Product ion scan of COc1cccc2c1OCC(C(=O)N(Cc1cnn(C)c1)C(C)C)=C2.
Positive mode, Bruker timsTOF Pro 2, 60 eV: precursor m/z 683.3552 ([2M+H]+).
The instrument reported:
mz[95.061]=100 = C5H7N2+
mz[109.039]=6
mz[131.050]=4 = C9H7O+
mz[152.117]=3 = C8H14N3+
mz[160.075]=3 = C10H10NO+
mz[177.047]=4
mz[189.055]=85 = C11H9O3+
mz[191.070]=4 = C11H11O3+
mz[211.089]=3
mz[217.099]=2
mz[243.115]=6
mz[271.108]=15
